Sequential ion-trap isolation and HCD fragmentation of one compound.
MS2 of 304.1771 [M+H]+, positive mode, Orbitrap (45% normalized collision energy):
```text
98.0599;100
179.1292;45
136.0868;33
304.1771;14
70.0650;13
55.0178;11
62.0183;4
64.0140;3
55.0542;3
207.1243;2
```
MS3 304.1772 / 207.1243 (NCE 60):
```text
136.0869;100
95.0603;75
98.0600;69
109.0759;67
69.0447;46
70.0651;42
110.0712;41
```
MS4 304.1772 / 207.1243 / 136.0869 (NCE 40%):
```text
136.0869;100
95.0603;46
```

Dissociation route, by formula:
C15H22N5O2+, minus C5H7NO gives C10H15N4O+, minus C3H5NO gives C7H10N3+
Top-ranked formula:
C15H21N5O2
Assigned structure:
O=C(C1CCCC(=O)N1)N1CCN(c2ccnc(C)n2)CC1
